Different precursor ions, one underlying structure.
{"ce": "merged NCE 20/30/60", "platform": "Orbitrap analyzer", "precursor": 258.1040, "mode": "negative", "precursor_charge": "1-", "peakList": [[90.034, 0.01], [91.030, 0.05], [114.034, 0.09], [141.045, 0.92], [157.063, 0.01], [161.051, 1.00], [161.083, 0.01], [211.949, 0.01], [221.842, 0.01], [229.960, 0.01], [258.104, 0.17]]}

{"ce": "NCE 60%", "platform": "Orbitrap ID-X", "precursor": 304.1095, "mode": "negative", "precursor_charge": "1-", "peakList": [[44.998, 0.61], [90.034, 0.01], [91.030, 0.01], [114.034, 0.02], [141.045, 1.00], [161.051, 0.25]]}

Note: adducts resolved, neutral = 259.1113 from 258.1040 as [M-H]-, 259.1113 from 304.1095 as [M+HCOO]-.
Question: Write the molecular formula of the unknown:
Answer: C14H14FN3O
Question: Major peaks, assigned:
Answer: from the [M+HCOO]- precursor, 161.051 C9H6FN2-; 141.045 C9H5N2-
Question: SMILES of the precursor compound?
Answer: O=C(NCC1CC1)c1cc(-c2ccn[nH]2)ccc1F
